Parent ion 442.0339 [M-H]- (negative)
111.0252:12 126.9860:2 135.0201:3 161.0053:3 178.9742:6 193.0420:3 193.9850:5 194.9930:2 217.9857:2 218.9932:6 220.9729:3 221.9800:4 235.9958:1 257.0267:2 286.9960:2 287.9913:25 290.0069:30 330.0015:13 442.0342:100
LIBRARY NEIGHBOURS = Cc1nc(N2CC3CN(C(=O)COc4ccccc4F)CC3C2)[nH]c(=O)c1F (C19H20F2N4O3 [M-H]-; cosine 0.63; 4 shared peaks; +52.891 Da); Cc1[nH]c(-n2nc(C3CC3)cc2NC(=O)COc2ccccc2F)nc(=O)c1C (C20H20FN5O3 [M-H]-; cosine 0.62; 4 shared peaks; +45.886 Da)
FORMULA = C20H14FN3O4S2
FRAGMENTS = 330.0015 C14H8N3O3S2-, 221.9800 C8H4N3OS2-, 193.9850 C7H4N3S2-, 178.9742 C7H3N2S2-, 111.0252 C6H4FO-
GROUPS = amide; benzene ring; furan; thiophene; thiazole; aryl fluoride
NAME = N-{2-[2-(2-fluorophenoxy)acetamido]-4-(thiophen-2-yl)-1,3-thiazol-5-yl}furan-2-carboxamide
SMILES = c1(-c2cccs2)nc(NC(=O)COc2ccccc2F)sc1NC(=O)c1ccco1
INSTRUMENT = Bruker timsTOF Pro 2
COLLISION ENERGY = stepped 20/40/60 eV
CCS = 203.5
